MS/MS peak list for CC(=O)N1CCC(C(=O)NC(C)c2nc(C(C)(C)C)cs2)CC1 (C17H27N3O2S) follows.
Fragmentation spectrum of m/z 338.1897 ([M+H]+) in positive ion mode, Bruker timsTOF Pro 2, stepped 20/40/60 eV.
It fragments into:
strong (>30%): 168.085 [C9H14NS+] 338.191 [C17H28N3O2S+]
medium (5-30%): 84.082 [C5H10N+] 112.077 [C6H10NO+] 152.054 [C8H10NS+] 153.061 [C8H11NS+]
weak (<5%): 126.092 [C7H12NO+] 138.038 [C7H8NS+]
